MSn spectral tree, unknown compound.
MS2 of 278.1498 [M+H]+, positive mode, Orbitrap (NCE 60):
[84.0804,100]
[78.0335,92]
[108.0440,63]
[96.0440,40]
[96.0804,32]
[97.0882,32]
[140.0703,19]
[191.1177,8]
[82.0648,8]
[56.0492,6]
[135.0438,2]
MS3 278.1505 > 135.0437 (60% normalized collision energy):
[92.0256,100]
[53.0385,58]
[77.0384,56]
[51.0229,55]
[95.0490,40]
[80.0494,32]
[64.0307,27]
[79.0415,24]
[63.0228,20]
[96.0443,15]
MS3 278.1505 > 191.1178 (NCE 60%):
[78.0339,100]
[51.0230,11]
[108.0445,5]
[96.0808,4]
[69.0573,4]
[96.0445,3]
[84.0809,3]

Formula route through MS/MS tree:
C14H20N3O3+ -(C6H13N3O)-> C8H7O2+
C14H20N3O3+ -(C3H5NO2)-> C11H15N2O+
{"formula": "C14H19N3O3", "smiles": "CNC(=O)C1CCCCN1C(=O)COc1cccnc1"}
